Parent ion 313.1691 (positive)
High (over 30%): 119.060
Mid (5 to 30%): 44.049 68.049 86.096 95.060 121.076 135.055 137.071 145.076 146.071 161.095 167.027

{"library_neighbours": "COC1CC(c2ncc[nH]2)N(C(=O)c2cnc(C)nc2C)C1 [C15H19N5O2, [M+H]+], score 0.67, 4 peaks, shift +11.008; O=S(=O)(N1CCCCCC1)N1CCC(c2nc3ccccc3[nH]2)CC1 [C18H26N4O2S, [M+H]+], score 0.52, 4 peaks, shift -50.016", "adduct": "[M+H]+", "candidate_formulas": "C14H24N4O2S (-0.6 ppm), C12H26FN2O4P (+1.3 ppm), C14H21F5N2 (-2.1 ppm), C9H25ClN8S (+2.2 ppm), C11H22F2N4O4 (+2.9 ppm); 14 CHNOPSFCl formulas within 5 ppm", "formula": "C14H24N4O2S", "precursor_ion": "C14H25N4O2S+", "fragments": "161.095 C9H11N3+; 145.076 C9H9N2+; 119.060 C7H7N2+; 86.096 C5H12N+; 44.049 C2H6N+", "smiles": "CCNS(=O)(=O)c1cccnc1N1CCN(C(C)C)CC1", "name": "N-ethyl-2-(4-isopropyl-1-piperazinyl)-3-pyridinesulfonamide", "instrument": "Orbitrap ID-X", "collision_energy": "60% (normalized)"}
